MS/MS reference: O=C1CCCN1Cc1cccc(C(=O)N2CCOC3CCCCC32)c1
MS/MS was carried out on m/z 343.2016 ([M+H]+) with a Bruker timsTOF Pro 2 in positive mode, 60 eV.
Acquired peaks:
- tall: 91.055 [C7H7+], 119.049 [C8H7O+]
- medium: 98.060 [C5H8NO+], 118.066 [C8H8N+], 125.016 [C8HN2+], 131.073 [C9H9N+], 174.091 [C11H12NO+], 202.087 [C12H12NO2+]
- short: 65.039 [C5H5+], 70.065 [C4H8N+], 105.034 [C7H5O+], 106.066 [C7H8N+], 107.049 [C7H7O+], 129.071 [C10H9+], 130.068, 146.097 [C10H12N+]
